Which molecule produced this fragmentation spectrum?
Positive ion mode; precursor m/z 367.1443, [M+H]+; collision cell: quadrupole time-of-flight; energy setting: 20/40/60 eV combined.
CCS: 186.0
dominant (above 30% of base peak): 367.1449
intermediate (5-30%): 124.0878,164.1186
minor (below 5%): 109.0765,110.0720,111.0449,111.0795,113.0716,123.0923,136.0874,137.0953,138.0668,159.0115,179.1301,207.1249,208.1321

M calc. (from [M+H]+): 367.1443 - 1.0073 = 366.1370 Da
formula_candidates=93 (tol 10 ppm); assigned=C16H22N4O4S; error=+2.3 ppm; rdbe=8
The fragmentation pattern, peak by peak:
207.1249 C10H15N4O+, loss of C6H8O3S
179.1301 C9H15N4+, loss of C7H8O4S
164.1186 C9H14N3+, loss of C7H9NO4S
138.0668 C6H8N3O+, loss of C10H15NO3S
124.0878 C6H10N3+, loss of C10H13NO4S
123.0923 C7H11N2+, loss of C9H12N2O4S
113.0716 C5H9N2O+, loss of C11H14N2O3S
Substructures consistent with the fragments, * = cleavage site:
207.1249 *NC1CCCN(c2cc(C)nn2C)C1=O
138.0668 *C(=O)N(*)c1cc(C)nn1C
124.0878 *CN(*)c1cc(C)nn1C
113.0716 *NC1CCCN(*)C1=O
Annotation: Cc1cc(N2CCCC(NS(=O)(=O)c3cc(C)oc3C)C2=O)n(C)n1, C16H22N4O4S
